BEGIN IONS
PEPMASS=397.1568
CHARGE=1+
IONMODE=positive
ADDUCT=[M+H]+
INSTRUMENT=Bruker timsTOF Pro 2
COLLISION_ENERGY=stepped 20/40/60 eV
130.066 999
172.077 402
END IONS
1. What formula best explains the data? C22H21FN2O4
2. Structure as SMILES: c1cccc2c1C(CC(=O)NC(CC(=O)O)c1ccc(F)cc1)N(C(C)=O)C=C2
